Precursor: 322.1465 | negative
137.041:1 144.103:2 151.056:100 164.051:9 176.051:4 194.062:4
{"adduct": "[M-H]-", "formula": "C17H22FNO4", "fragments": "194.062 C10H9FNO2-, 176.051 C10H7FNO-, 164.051 C9H7FNO-, 151.056 C9H8FO-", "name": "2-ethyl-2-{[(7-fluoro-3,4-dihydro-2H-1-benzopyran-3-yl)formamido]methyl}butanoic acid", "smiles": "CCC(CC)(CNC(=O)C1COc2cc(F)ccc2C1)C(=O)O", "instrument": "Bruker timsTOF Pro 2", "collision_energy": "40 eV", "ccs": "179.5"}
